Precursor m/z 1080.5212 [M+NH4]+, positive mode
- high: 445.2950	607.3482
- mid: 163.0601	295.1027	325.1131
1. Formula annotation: C50H78O24
2. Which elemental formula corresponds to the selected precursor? C50H82NO24+
3. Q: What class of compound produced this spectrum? Steroidal glycosides
4. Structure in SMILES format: CC1CCC2(OC1)OC1CC3C4CCC5CC(OC6OC(CO)C(OC7OC(CO)C(O)C(OC8OCC(O)C(O)C8O)C7OC7OC(CO)C(O)C(O)C7O)C(O)C6O)C(O)CC5(C)C4=CC(=O)C3(C)C1C2C
5. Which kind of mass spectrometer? Orbitrap ID-X
6. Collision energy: NCE 15%
